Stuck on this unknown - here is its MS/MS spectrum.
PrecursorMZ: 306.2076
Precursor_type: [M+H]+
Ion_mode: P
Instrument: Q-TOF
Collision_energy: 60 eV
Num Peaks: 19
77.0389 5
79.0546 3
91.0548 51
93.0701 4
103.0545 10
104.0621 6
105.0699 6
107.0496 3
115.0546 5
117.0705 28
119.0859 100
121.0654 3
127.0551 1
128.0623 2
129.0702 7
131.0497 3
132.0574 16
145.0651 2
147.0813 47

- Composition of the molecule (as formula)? C18H27NO3
- Substructure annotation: amide, alcohol, benzene ring
- Report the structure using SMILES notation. Cc1ccc2c(c1)CCC(C(=O)NC(C)(C)C(C)(C)CO)O2
